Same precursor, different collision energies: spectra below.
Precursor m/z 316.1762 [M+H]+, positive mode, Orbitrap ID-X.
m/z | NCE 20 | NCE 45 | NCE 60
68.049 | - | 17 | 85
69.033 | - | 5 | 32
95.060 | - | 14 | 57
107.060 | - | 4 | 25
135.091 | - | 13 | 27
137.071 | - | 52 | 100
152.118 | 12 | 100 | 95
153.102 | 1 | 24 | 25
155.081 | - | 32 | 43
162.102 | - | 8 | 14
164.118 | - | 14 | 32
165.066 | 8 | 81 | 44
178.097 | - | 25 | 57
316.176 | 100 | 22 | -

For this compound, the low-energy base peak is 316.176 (C16H22N5O2+) and the high-energy base peak is 137.071 (C7H9N2O+).
Write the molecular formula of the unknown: C16H21N5O2
Inferred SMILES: Cc1cnn(CC2CN(C(=O)Cn3cnc(C)c(C)c3=O)C2)c1
Which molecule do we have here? 5,6-dimethyl-3-(2-{3-[(4-methyl-1H-pyrazol-1-yl)methyl]azetidin-1-yl}-2-oxoethyl)-3,4-dihydropyrimidin-4-one
